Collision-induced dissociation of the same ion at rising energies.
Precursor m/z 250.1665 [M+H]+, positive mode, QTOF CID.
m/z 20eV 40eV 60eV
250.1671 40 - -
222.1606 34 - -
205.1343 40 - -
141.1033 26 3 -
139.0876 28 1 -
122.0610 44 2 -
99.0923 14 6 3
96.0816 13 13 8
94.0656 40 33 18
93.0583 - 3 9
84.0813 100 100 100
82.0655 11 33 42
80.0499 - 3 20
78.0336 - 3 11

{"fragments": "141.1033 C7H13N2O+; 139.0876 C7H11N2O+; 122.0610 C7H8NO+; 99.0923 C5H11N2+; 96.0816 C6H10N+; 94.0656 C6H8N+; 84.0813 C5H10N+; 82.0655 C5H8N+", "formula": "C12H19N5O", "smiles": "NC1CCCN(C(=O)Cn2cc(C3CC3)nn2)C1"}
